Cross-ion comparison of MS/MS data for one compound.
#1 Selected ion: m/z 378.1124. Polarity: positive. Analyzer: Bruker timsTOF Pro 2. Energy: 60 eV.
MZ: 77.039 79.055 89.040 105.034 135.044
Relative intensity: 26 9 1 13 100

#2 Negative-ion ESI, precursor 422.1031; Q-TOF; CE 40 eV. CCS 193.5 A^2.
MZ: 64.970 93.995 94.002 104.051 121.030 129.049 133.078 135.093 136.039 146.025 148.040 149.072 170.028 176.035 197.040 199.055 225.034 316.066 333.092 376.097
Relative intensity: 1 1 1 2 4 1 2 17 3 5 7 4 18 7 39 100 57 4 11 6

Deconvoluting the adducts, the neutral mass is 377.1051 from 378.1124 as [M+H]+; 377.1049 from 422.1031 as [M+HCOO]-.
Suggest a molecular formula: C17H19N3O5S. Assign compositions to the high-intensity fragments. from the [M+HCOO]- precursor, 333.092 C16H17N2O4S-; 199.055 C8H11N2O2S-; 170.028 C7H8NO2S-; 148.040 C8H6NO2-; 135.093 C8H11N2-. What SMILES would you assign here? CNS(=O)(=O)c1cccc(CNC(=O)NCc2ccc3c(c2)OCO3)c1.
